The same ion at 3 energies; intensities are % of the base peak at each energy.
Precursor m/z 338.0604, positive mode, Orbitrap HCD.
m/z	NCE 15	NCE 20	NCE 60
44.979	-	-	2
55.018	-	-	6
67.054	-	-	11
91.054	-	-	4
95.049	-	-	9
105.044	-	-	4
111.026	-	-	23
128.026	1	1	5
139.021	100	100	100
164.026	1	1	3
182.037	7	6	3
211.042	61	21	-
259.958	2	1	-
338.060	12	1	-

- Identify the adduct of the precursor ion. [M+H]+
- Main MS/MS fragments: 211.042 C10H11O3S+, 139.021 C7H7OS+, 111.026 C6H7S+
- Give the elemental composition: C16H16ClNO3S
- Candidate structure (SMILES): Cc1ccc(S(=O)(=O)CCC(=O)Nc2ccc(Cl)cc2)cc1
